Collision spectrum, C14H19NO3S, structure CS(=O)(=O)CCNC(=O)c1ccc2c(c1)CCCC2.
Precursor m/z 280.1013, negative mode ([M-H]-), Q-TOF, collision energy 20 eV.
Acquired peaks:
280.099 / 25
174.092 / 4
93.002 / 17
78.986 / 100
63.964 / 10
